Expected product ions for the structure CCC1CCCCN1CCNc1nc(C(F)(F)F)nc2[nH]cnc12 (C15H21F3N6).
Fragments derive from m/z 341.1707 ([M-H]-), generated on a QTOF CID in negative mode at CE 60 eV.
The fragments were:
90.0093;136
117.0211;317 C5HN4-
132.0331;135 C5H2N5-
186.0177;147
187.0241;90 C6H2F3N4-
201.0256;134
214.0339;999 C7H3F3N5-
CCS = 185.2
